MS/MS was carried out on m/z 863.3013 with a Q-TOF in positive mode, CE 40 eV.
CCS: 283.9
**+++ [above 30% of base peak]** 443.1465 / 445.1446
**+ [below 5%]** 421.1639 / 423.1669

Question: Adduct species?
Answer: [2M+Na]+
Question: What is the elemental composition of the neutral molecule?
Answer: C20H25ClN4O4
Question: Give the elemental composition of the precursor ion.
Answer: C40H50Cl2N8NaO8+
